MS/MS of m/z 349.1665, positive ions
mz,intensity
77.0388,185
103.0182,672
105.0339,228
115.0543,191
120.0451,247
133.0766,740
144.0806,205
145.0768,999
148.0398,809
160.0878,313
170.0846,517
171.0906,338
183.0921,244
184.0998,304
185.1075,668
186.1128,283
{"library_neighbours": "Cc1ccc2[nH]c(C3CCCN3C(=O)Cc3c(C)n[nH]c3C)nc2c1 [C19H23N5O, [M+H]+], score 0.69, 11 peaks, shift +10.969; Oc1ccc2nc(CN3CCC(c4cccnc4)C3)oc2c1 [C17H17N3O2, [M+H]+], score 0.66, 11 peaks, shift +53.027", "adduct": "[M+H]+", "neutral_mass": "348.1586", "formula": "C20H20N4O2", "fragments": "185.1075 C12H13N2+; 148.0398 C8H6NO2+; 145.0768 C9H9N2+; 133.0766 C8H9N2+; 103.0182 C7H3O+", "name": "N1-[(1-cyclopropyl-2-methyl-1H-1,3-benzodiazol-5-yl)methyl]benzene-1,4-dicarboxamide", "smiles": "C(N)(=O)c1ccc(C(=O)NCc2ccc3c(c2)nc(C)n3C2CC2)cc1", "instrument": "Bruker timsTOF Pro 2", "collision_energy": "60 eV", "ccs": "179.1"}
